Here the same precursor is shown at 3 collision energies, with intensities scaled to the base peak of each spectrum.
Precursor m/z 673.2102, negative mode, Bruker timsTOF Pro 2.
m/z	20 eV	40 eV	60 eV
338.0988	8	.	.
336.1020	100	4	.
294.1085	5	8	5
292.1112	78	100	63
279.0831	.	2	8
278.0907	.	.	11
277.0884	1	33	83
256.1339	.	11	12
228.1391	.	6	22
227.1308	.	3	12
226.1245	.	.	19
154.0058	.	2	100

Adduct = [2M-H]-
Fragments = 292.1112 C16H19ClNO2-; 256.1339 C16H18NO2-; 228.1391 C15H18NO-; 226.1245 C15H16NO-; 154.0058 C7H5ClNO-
Formula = C17H20ClNO4
Smiles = COc1ccc(C(NC(=O)C2CCC=CCC2)C(=O)O)cc1Cl
Name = 2-(3-chloro-4-methoxyphenyl)-2-[(cyclohept-4-en-1-yl)formamido]acetic acid
